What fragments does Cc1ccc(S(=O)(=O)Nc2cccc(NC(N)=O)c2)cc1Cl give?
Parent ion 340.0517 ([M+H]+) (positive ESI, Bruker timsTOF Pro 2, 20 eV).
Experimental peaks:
125.015 : 3 [C7H6Cl+]
133.040 : 8 [C7H5N2O+]
134.048 : 100
149.035 : 12
188.978 : 35 [C7H6ClO2S+]
323.026 : 47 [C14H12ClN2O3S+]
340.053 : 63 [C14H15ClN3O3S+]
Collision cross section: 181.1
